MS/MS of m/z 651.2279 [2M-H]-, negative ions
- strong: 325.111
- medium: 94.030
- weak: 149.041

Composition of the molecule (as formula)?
C17H15FN4O2
What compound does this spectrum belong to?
N-{[5-fluoro-2-(2-methyl-1H-imidazol-1-yl)phenyl]methyl}-6-hydroxypyridine-3-carboxamide
Suggested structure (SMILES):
C(=O)(NCc1cc(F)ccc1-n1ccnc1C)c1ccc(O)nc1
Instrument:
Bruker timsTOF Pro 2
Which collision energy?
20/40/60 eV combined
Collision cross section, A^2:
258.6
